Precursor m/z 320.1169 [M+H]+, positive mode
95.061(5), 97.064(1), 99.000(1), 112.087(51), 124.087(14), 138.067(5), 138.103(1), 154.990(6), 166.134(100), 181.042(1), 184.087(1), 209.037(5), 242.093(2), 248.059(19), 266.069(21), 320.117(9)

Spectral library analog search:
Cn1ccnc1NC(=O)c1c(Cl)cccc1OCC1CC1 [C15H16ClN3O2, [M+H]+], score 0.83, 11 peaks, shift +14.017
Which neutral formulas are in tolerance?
C16H18ClN3O2 (+2.7 ppm), C11H19Cl2N7 (+5.4 ppm), C9H12F3N9O (-6.5 ppm), C10H18F4N3O2P (+7.4 ppm); 55 CHNOPSFCl formulas within 10 ppm
So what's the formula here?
C16H18ClN3O2
Degrees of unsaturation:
9
Which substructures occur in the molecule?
amide; benzene ring; pyrazole; aryl chloride
Predicted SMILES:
Cc1n[nH]c(NC(=O)c2c(Cl)cccc2OCC2CC2)c1C
Instrument:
Bruker timsTOF Pro 2
Energy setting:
stepped 20/40/60 eV
Collision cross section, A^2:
175.4
